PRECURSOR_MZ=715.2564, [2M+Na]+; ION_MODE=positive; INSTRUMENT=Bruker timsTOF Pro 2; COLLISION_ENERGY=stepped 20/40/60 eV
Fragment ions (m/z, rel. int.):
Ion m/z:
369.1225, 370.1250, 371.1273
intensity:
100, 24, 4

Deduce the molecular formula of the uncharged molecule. C18H19FN2O4
Annotate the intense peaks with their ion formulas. 369.1225 C18H19FN2NaO4+
